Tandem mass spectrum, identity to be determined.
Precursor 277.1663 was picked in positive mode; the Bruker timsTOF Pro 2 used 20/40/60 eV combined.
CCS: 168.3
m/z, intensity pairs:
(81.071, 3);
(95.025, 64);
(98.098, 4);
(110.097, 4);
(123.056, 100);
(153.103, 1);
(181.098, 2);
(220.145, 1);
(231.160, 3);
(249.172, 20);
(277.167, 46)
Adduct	[M+H]+
Neutral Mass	276.1586
Neutral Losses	CO (carbon monoxide) to 249.172
Formula	C14H20N4O2
Smiles	CCn1cc(C(=O)N2CC(=O)NC3CCCCC32)cn1
